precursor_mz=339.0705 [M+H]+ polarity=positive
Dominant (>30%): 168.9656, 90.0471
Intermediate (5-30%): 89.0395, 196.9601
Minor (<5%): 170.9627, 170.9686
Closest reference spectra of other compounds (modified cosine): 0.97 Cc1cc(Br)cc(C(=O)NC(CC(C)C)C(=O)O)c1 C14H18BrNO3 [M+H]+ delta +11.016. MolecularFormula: C15H19BrN2O2. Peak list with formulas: 196.9601 C8H6BrO+, 168.9656 C7H6Br+, 90.0471 C7H6+, 89.0395 C7H5+. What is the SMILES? CCC(=O)N1CCN(C(=O)c2cc(C)cc(Br)c2)CC1. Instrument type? Bruker timsTOF Pro 2. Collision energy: 60 eV. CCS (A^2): 177.0.
